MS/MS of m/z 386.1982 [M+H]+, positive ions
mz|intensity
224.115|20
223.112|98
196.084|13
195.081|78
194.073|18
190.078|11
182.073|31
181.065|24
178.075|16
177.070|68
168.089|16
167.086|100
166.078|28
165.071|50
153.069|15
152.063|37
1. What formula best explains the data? C23H23N5O
2. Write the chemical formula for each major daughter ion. 223.112 C16H15O+, 195.081 C14H11O+, 167.086 C13H11+
3. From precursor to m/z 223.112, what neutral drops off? C7H9N5
4. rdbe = 15
5. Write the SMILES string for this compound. CCn1cnc2c(NC(c3ccccc3)c3ccc4c(c3)CCCO4)ncnc21
6. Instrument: Bruker timsTOF Pro 2
7. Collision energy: 60 eV
8. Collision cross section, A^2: 199.7
